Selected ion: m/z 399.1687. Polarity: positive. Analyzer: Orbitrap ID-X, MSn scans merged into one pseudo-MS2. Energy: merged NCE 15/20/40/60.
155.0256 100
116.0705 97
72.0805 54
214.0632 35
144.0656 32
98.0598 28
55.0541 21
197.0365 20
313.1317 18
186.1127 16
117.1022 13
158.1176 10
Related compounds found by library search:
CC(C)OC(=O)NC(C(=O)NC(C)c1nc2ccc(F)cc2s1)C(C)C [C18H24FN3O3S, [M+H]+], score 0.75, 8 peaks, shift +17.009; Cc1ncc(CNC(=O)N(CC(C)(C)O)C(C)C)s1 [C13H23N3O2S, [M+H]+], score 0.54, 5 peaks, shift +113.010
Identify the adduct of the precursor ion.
[M+H]+
Candidate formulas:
C20H31ClN2S2 (-0.7 ppm), C19H27ClN2O5 (+1.4 ppm), C22H26ClF3O (-2.5 ppm), C13H22N10O3S (+4.3 ppm); 59 CHNOPSFCl formulas within 5 ppm
Formula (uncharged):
C19H27ClN2O5
Identify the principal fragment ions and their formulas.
214.0632 C10H13ClNO2+; 155.0256 C8H8ClO+; 144.0656 C6H10NO3+; 116.0705 C5H10NO2+; 72.0805 C4H10N+
Any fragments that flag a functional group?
72.0805 = valine immonium
Identify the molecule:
(S,S)-Valifenalate
Putative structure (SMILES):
COC(=O)CC(NC(=O)C(NC(=O)OC(C)C)C(C)C)c1ccc(Cl)cc1
